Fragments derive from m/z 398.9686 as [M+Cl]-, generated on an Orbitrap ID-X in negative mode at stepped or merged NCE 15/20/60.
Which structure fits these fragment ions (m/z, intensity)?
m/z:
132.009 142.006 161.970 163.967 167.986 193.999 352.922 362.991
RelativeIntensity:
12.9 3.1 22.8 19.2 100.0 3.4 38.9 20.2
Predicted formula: C14H9Cl2F3N2O2. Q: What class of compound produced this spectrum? Benzene and substituted derivatives / N-phenylureas. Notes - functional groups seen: phenol; urea; benzene ring; trifluoromethyl; aryl chloride. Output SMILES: c1(NC(=O)Nc2cc(Cl)ccc2O)cc(C(F)(F)F)ccc1Cl.
